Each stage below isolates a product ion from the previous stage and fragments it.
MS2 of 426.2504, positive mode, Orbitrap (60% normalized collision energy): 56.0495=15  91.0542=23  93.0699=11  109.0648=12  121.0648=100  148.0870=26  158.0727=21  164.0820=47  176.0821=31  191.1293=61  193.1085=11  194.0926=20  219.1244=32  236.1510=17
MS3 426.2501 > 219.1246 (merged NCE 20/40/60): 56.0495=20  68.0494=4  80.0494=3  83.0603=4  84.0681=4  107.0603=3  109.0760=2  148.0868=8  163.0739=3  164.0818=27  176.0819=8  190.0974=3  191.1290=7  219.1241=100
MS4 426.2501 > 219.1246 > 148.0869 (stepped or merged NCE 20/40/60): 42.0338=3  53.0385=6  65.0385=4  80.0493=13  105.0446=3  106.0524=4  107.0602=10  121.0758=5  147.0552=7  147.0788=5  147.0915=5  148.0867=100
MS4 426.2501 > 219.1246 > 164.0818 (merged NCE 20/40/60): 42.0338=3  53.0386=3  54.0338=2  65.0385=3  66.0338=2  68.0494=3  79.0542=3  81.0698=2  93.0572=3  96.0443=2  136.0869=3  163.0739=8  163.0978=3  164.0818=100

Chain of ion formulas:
C23H32N5O3+ -(C12H17NO2)-> C11H15N4O+ -(C3H5NO)-> C8H10N3+
C23H32N5O3+ -(C12H17NO2)-> C11H15N4O+ -(C3H5N)-> C8H10N3O+
ADDUCT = [M+H]+
FORMULA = C23H31N5O3
SMILES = COc1ccccc1CC(C)CC(=O)N1CCN(c2nnc(C)c(C)c2C(N)=O)CC1
